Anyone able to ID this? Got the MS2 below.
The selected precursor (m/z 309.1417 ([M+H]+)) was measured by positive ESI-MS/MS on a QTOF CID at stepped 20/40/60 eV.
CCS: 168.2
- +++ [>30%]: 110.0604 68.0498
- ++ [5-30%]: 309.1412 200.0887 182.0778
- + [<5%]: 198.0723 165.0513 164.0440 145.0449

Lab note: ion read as [M+H]+, so M = 309.1417 - 1.0073 = 308.1344 Da.
Elemental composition C16H18F2N2O2 (+2.6 ppm, RDBE 8), picked from 32 formulas within 10 ppm.
Major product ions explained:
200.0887 C10H12F2NO+, loss of C6H7NO
182.0778 C10H10F2N+, loss of C6H9NO2
165.0513 C10H7F2+, loss of C6H12N2O2
110.0604 C6H8NO+, loss of C10H11F2NO
68.0498 C4H6N+, loss of C12H13F2NO2
It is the C16H18F2N2O2 compound drawn as c1(C2CC(O)CN2Cc2c(C)noc2C)ccc(F)c(F)c1.
